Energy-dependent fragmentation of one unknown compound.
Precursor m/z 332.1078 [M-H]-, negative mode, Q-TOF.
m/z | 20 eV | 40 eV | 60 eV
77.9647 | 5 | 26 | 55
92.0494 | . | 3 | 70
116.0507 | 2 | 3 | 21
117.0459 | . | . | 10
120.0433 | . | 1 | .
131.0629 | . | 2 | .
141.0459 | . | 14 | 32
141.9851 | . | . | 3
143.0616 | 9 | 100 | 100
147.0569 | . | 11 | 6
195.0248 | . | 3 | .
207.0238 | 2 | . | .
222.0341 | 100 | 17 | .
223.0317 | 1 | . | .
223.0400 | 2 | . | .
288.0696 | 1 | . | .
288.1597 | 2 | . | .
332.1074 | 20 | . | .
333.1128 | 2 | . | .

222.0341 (C9H8N3O2S-) dominates at low energy and 143.0616 (C9H7N2-) at high energy.
Fragment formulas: 222.0341 C9H8N3O2S-; 143.0616 C9H7N2-; 141.0459 C9H5N2-; 92.0494 C6H6N-; 77.9647 NO2S-. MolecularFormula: C16H19N3O3S. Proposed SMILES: C1CC2(C1)C(O)CC2NS(=O)(=O)c1cnn(-c2ccccc2)c1.
